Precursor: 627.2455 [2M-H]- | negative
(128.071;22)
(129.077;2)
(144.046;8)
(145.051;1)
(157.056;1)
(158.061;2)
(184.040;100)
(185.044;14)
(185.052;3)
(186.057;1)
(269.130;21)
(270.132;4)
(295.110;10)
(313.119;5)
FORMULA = C17H18N2O4
FRAGMENTS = 295.110 C17H15N2O3-, 269.130 C16H17N2O2-, 184.040 C11H6NO2-, 144.046 C9H6NO-, 128.071 C6H10NO2-
SMILES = O=C(O)C1CCCCN1C(=O)Cn1ccc(=O)c2ccccc21
INSTRUMENT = Bruker timsTOF Pro 2
COLLISION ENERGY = 60 eV
CCS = 247.8
